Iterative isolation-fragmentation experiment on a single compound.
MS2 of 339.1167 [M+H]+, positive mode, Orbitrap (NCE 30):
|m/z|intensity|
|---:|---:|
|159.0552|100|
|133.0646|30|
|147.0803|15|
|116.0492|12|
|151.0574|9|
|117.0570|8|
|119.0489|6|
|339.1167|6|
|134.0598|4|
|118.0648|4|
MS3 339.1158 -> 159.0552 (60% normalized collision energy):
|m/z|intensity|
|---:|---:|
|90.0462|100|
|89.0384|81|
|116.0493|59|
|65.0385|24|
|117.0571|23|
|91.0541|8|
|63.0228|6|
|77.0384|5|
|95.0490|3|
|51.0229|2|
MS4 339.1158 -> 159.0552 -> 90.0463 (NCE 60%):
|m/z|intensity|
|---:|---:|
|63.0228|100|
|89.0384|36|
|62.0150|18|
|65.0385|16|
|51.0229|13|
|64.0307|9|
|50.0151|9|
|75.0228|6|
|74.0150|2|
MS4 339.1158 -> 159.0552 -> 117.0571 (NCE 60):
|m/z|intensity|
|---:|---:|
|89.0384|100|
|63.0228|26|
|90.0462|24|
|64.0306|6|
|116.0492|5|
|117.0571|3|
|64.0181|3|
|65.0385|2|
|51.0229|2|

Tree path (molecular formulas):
C19H19N2O2S+ -(C10H12OS)-> C9H7N2O+ -(C2HN2O)-> C7H6+
C19H19N2O2S+ -(C10H12OS)-> C9H7N2O+ -(CNO)-> C8H7N+
formula: C19H18N2O2S
smiles: Cc1ccc(C)c(C(=O)CSc2nnc(-c3ccccc3C)o2)c1
name: 1-(2,5-dimethylphenyl)-2-{[5-(2-methylphenyl)-1,3,4-oxadiazol-2-yl]sulfanyl}ethanone
